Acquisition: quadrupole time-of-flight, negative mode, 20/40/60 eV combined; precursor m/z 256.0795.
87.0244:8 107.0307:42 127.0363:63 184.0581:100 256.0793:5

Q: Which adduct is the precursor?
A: [M-H]-
Q: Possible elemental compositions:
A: C12H13F2NO3 (+1.7 ppm), C9H18Cl2FN3 (+2.3 ppm), C15H15NOS (-2.6 ppm), C6H16ClN5O4 (-9.0 ppm); 18 CHNOPSFCl formulas within 10 ppm
Q: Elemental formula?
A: C12H13F2NO3
Q: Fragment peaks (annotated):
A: 184.0581 C9H8F2NO-, 127.0363 C7H5F2-, 107.0307 C7H4F-, 87.0244 C7H3-
Q: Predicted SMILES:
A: CN(CCC(=O)O)C(=O)c1ccc(C(F)F)cc1
